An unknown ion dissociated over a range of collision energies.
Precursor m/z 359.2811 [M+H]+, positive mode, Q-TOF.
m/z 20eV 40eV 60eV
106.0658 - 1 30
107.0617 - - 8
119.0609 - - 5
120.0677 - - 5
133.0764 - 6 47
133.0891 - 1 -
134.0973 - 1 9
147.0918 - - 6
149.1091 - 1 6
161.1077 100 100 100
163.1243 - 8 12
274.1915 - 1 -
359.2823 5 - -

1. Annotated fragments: 163.1243 C10H15N2+; 161.1077 C10H13N2+; 133.0764 C8H9N2+; 106.0658 C7H8N+
2. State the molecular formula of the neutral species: C21H34N4O
3. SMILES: CC(C)C1N(C)CC12CC(O)C(NCc1ccc(N3CCCC3)nc1)C2
4. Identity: (6R,7R)-2-methyl-1-(propan-2-yl)-7-({[6-(pyrrolidin-1-yl)pyridin-3-yl]methyl}amino)-2-azaspiro[3.4]octan-6-ol
